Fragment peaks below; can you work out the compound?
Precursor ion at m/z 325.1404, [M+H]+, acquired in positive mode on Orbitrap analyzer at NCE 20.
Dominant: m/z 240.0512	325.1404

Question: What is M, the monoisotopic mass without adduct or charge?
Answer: 324.1330
Question: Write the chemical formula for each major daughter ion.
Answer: 240.0512 C11H14NOS2+
Question: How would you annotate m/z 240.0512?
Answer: C11H14NOS2+
Question: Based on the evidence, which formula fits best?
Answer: C16H24N2OS2
Question: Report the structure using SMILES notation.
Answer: O=C(c1cccs1)N1CCCSCC1CN1CCCCC1
